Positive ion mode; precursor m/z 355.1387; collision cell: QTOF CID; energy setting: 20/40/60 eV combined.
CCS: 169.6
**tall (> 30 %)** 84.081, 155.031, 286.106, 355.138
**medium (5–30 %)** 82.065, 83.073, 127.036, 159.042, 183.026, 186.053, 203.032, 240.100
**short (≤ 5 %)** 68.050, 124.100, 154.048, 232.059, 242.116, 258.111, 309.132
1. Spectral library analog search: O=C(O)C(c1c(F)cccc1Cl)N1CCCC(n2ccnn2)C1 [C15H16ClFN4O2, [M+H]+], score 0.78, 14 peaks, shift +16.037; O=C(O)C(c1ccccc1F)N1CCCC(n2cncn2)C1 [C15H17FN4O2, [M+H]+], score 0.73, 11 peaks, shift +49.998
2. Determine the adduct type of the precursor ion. [M+H]+
3. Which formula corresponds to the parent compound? C16H17F3N4O2
4. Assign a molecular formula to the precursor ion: C16H18F3N4O2+
5. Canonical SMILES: c1cccc(C(C(=O)O)N2CCCC(n3ccnn3)C2)c1C(F)(F)F
